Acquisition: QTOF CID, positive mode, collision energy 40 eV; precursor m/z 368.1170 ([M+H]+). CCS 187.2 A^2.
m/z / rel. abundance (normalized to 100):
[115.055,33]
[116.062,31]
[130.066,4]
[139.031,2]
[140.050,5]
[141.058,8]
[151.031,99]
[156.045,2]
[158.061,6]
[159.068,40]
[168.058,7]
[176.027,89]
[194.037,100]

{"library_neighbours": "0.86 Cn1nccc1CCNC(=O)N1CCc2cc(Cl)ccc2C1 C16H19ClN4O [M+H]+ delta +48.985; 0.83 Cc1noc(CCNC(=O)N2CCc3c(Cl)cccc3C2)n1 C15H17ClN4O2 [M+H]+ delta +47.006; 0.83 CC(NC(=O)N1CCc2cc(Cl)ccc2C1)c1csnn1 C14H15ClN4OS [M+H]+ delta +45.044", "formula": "C20H18ClN3O2", "fragments": "194.037 C10H9ClNO+, 176.027 C10H7ClN+, 151.031 C9H8Cl+, 116.062 C9H8+, 115.055 C9H7+", "smiles": "Cc1noc(-c2ccccc2)c1NC(=O)N1CCc2c(Cl)cccc2C1"}
